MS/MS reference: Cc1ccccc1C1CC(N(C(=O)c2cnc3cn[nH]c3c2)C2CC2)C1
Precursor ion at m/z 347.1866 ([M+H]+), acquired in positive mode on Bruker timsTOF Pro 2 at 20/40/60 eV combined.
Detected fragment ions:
strong (>30%): 347.187 [C21H23N4O+]
medium (5-30%): 105.071 [C8H9+] 130.076 145.102 [C11H13+] 146.035 [C7H4N3O+] 148.051 [C7H6N3O+] 158.071
CCS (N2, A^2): 189.5
